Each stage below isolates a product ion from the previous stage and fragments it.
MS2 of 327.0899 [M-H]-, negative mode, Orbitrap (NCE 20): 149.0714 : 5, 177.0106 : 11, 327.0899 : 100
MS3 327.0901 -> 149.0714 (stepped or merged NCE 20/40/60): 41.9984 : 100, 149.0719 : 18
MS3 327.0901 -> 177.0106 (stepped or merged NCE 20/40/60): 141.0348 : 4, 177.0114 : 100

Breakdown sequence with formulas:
C18H16ClN2O2- -(C10H7ClO)-> C8H9N2O-
C18H16ClN2O2- -(C8H10N2O)-> C10H6ClO-
Q: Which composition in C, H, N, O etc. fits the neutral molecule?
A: C18H17ClN2O2
Q: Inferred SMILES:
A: c1(Cl)ccc(C2CC2C(=O)Nc2ccc(C)c(C(N)=O)c2)cc1
